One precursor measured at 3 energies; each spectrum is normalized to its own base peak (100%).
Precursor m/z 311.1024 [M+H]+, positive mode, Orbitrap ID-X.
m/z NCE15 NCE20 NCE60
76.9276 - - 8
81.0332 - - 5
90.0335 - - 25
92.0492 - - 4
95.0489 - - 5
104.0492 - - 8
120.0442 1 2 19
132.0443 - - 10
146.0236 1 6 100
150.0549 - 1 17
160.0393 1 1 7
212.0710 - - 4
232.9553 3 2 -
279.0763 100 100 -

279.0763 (C16H11N2O3+) is most intense at low collision energy but is overtaken by 146.0236 (C8H4NO2+) at high collision energy.
FRAGMENTS: 279.0763 C16H11N2O3+, 150.0549 C8H8NO2+, 146.0236 C8H4NO2+, 132.0443 C8H6NO+, 120.0442 C7H6NO+, 90.0335 C6H4N+
FORMULA: C17H14N2O4
SMILES: COC(=O)c1ccccc1NC(=O)Cc1noc2ccccc12
